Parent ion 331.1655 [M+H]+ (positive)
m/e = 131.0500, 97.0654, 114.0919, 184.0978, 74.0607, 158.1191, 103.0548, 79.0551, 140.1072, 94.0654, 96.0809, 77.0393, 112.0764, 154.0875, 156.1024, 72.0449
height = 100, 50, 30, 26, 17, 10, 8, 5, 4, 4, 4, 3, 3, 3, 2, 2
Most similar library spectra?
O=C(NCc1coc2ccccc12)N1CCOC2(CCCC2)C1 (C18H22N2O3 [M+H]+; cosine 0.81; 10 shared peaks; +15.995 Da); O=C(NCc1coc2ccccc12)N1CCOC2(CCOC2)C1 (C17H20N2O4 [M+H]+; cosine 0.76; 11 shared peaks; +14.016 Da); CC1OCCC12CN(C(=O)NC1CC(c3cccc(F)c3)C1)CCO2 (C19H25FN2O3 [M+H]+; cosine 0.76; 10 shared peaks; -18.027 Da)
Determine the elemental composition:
C18H22N2O4
Precursor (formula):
C18H23N2O4+
Notable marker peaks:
77.0393 = phenyl
Groups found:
urea; benzene ring; morpholine; furan
Can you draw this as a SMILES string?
O=C(NCc1coc2ccccc12)N1CCOC2(CCCOC2)C1
Instrument:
Bruker timsTOF Pro 2
Which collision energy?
40 eV
CCS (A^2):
172.7
